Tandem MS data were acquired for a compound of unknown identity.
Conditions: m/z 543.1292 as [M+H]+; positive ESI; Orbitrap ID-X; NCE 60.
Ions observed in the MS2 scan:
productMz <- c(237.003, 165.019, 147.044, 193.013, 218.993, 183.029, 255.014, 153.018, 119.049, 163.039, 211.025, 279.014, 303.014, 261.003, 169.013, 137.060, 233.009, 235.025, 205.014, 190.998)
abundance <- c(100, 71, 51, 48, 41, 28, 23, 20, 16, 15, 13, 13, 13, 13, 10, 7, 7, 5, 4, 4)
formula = C30H22O10
groups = ketone, phenol, benzene ring
smiles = O=C1CC(c2ccc(O)cc2)Oc2cc(O)c(-c3c(O)cc(O)c4c3OC(c3ccc(O)cc3)CC4=O)c(O)c21
name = Rhusflavone
